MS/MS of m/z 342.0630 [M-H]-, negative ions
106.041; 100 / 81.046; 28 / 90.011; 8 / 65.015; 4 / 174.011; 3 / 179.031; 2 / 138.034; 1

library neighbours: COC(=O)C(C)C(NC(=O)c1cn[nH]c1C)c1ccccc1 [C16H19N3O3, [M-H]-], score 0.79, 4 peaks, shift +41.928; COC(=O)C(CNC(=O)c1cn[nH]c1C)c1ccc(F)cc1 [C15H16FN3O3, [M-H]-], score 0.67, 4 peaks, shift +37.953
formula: C15H13ClF3N3O
fragments: 106.041 C5H4N3-, 81.046 C4H5N2-, 65.015 C3HN2-
smiles: Cc1[nH]ncc1C(=O)NC1(c2cc(C(F)(F)F)ccc2Cl)CC1
instrument: Bruker timsTOF Pro 2
collision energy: 60 eV
ccs: 180.0
